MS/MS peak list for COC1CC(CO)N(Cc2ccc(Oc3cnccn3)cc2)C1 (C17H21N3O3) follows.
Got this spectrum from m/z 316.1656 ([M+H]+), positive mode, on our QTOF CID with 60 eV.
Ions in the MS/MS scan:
77.039|18 "C6H5+"
79.029|5 "C4H3N2+"
89.039|3 "C7H5+"
90.047|7 "C7H6+"
102.046|2 "C8H6+"
103.054|53 "C8H7+"
106.065|3 "C7H8N+"
115.055|3
116.050|4 "C8H6N+"
117.057|5 "C8H7N+"
128.050|3 "C9H6N+"
130.065|100 "C9H8N+"
142.053|7 "C9H6N2+"
156.068|8 "C10H8N2+"
157.076|41 "C10H9N2+"
